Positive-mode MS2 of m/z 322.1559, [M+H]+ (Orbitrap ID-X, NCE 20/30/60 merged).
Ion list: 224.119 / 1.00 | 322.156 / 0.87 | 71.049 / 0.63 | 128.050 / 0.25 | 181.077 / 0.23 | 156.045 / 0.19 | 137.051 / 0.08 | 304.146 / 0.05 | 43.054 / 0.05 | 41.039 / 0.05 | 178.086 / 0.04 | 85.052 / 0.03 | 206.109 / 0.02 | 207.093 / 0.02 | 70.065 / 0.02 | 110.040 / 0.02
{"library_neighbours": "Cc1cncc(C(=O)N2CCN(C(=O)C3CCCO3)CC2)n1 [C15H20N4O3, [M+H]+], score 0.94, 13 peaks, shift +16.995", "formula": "C16H20FN3O3", "fragments": "224.119 C11H15FN3O+; 181.077 C9H10FN2O+; 71.049 C4H7O+", "rdbe": "8", "smiles": "Cc1cnc(C(=O)N2CCN(C(=O)C3CCCO3)CC2)c(F)c1"}
